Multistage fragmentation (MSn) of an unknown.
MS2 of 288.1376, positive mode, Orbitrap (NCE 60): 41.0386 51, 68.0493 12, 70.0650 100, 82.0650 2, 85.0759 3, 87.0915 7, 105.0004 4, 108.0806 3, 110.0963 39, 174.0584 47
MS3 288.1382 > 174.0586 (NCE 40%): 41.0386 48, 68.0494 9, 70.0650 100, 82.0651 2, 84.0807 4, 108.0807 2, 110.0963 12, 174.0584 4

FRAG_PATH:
C12H22N3O3S+ -(C5H10N2O)-> C7H12NO2S+
{"adduct": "[M+H]+", "formula": "C12H21N3O3S", "smiles": "S(=O)(=O)(C1CC1)N1CCCC1C(=O)N1CCNCC1"}
